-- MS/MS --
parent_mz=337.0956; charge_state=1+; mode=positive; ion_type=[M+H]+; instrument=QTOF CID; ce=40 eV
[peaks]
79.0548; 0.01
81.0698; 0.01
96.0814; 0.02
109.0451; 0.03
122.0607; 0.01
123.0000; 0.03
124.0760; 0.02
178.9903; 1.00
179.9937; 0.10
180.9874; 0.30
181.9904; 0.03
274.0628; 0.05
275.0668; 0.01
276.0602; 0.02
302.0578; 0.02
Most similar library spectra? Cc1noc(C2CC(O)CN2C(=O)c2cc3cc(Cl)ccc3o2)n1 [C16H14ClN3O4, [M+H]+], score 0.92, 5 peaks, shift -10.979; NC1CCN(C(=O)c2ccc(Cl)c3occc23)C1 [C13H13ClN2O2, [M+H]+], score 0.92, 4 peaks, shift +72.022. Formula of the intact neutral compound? C16H17ClN2O4. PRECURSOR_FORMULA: C16H18ClN2O4+. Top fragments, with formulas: 274.0628 C15H13ClNO2+, 178.9903 C9H4ClO2+, 123.0000 C7H4Cl+. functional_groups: amide; alcohol; benzene ring; piperidine; furan; aryl chloride. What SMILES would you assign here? NC(=O)CC1(O)CCCN(C(=O)c2cc3cc(Cl)ccc3o2)C1.
